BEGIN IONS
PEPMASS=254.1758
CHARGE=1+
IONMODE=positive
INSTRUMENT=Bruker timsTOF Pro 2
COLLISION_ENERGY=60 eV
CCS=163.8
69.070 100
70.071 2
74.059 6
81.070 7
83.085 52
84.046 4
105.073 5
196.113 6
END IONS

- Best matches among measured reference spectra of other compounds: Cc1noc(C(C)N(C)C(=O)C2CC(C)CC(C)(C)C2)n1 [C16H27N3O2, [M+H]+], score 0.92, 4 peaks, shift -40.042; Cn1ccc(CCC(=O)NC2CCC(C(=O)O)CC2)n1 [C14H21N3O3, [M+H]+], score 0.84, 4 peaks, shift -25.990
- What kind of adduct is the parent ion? [M+H]+
- Formula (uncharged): C14H23NO3
- Identify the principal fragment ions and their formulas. 84.046 C4H6NO+, 83.085 C6H11+, 81.070 C6H9+, 74.059 C3H8NO+, 69.070 C5H9+
- Deduced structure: CC1CC(C(=O)NC2CCOC2=O)CC(C)(C)C1
- Molecule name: 3,3,5-trimethyl-N-[(3S)-2-oxooxolan-3-yl]cyclohexane-1-carboxamide
